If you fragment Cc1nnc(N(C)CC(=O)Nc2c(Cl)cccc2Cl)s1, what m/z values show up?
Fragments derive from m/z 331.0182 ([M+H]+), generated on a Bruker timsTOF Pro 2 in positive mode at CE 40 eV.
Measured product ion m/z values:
**<5%** 71.9905
**5-30%** 69.0449 [C3H5N2+]
**>30%** 142.0438 [C5H8N3S+] / 99.0012 [C3H3N2S+]
